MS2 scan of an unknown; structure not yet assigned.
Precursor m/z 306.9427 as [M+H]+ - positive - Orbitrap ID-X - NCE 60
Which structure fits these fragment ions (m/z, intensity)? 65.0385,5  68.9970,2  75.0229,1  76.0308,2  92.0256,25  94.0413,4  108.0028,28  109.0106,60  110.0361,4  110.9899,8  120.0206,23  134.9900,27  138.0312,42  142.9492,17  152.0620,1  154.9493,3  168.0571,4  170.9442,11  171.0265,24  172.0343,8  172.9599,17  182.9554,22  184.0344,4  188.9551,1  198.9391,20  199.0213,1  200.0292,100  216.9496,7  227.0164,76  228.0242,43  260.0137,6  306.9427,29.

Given [M+H]+, one obtains M = 306.9427 - 1.0073 = 305.9354 Da.
Allowing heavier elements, C13H7BrO2S fits at +1.3 ppm (RDBE 10).
Fragment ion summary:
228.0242 C13H8O2S+, loss of a bromine radical (Br)
227.0164 C13H7O2S+, loss of hydrogen bromide (BrH)
200.0292 C12H8OS+, loss of CBrO
184.0344 C12H8S+, loss of CBrO2
Cleaved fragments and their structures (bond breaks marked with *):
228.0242 *c1ccc2oc(-c3cccs3)cc(=O)c2c1
227.0164 *c1ccc2oc(-c3cccs3)cc(=O)c2c1
Solution: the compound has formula C13H7BrO2S and SMILES c1(=O)cc(-c2cccs2)oc2ccc(Br)cc12.
